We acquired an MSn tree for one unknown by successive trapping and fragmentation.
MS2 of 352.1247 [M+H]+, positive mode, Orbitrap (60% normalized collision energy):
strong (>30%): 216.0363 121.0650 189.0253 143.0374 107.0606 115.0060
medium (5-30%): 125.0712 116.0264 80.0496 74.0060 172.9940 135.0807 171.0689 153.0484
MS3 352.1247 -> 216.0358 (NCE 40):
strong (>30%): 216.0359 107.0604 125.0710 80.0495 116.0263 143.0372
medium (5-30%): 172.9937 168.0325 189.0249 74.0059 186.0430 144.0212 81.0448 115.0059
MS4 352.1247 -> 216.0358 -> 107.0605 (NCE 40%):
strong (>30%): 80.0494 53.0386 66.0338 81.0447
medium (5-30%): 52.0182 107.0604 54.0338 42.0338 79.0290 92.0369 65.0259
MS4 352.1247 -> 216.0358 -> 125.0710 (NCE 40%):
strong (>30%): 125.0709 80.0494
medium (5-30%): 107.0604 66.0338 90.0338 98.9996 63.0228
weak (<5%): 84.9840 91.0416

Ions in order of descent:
C17H23ClN3OS+ -(C9H12O)-> C8H11ClN3S+
1. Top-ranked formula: C17H22ClN3OS
2. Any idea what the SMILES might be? CCN(CC)c1nc(SC)nc(Cl)c1Cc1ccc(OC)cc1
